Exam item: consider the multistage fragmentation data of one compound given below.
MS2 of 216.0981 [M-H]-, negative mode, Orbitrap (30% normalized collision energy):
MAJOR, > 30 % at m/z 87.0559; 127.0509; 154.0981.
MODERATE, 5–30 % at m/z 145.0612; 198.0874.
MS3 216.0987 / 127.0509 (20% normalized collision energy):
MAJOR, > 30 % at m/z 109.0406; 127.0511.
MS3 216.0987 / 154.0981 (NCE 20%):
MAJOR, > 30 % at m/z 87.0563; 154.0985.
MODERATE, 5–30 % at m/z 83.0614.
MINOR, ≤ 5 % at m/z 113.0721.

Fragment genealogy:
C8H14N3O4-, minus C3H7NO2 gives C5H7N2O2-
C8H14N3O4-, minus CH2O3 gives C7H12N3O-
Elemental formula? C8H15N3O4
Chemotaxonomic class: Amino acids, peptides, and analogues
Structure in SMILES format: CC(N)C(=O)NC(CCC(N)=O)C(=O)O
Best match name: l-Alanyl-l-glutamine
